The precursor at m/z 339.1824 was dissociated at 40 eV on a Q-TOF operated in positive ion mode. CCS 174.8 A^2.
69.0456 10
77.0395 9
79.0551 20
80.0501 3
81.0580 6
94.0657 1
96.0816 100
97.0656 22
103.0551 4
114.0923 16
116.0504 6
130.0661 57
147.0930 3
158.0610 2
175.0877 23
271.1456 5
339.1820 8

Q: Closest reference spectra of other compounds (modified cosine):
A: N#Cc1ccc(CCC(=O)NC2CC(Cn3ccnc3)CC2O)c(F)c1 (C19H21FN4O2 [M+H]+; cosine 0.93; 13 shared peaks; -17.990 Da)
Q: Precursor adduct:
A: [M+H]+
Q: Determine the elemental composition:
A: C19H22N4O2
Q: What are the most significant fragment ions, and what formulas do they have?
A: 175.0877 C10H11N2O+; 130.0661 C9H8N+; 114.0923 C6H12NO+; 97.0656 C6H9O+; 96.0816 C6H10N+; 79.0551 C6H7+; 77.0395 C6H5+; 69.0456 C3H5N2+
Q: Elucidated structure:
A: C(#N)c1ccc(CCC(=O)NC2CC(Cn3ccnc3)CC2O)cc1
Q: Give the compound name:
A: rac-3-(4-cyanophenyl)-N-[(1R,2R)-2-hydroxy-4-[(1H-imidazol-1-yl)methyl]cyclopentyl]propanamide
